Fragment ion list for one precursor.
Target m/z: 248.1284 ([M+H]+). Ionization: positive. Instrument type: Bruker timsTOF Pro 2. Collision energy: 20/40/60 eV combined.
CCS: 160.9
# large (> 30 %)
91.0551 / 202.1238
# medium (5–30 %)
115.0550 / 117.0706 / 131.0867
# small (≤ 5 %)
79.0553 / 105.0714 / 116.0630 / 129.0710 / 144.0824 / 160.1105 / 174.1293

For [M+H]+ the neutral molecule weighs 248.1284 - 1.0073 = 247.1211.
Taking C14H17NO3 from the 9 candidates at 10 ppm (+1.1 ppm error, RDBE 7).
MS2 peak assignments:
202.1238 C13H16NO+, loss of formic acid (or H2O + CO) (CH2O2)
131.0867 C10H11+, loss of C4H7NO3
117.0706 C9H9+, loss of C5H9NO3
115.0550 C9H7+, loss of C5H11NO3
91.0551 C7H7+, loss of C7H11NO3; benzyl/tropylium
Explained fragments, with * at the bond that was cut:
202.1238 *C(=O)N1CCC(Cc2ccccc2)CC1
91.0551 *Cc1ccccc1
The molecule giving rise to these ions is C(c1ccccc1)C1CCN(C(=O)C(=O)O)CC1 (C14H17NO3).
